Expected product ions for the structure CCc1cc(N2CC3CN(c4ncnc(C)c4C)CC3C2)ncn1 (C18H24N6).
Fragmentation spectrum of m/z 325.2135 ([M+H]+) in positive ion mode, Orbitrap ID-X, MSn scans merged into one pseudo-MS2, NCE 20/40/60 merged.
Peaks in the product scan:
42.034	4	C2H4N+
53.039	6	C4H5+
66.034	3	C4H4N+
67.042	4	C4H5N+
94.052	11	C5H6N2+
109.076	43	C6H9N2+
136.087	17	C7H10N3+
150.102	13	C8H12N3+
159.079	3	C9H9N3+
174.103	18	C10H12N3+
175.110	3	C10H13N3+
188.118	4	C11H14N3+
202.134	9	C12H16N3+
217.145	4	C12H17N4+
230.165	3
325.213	100	C18H25N6+
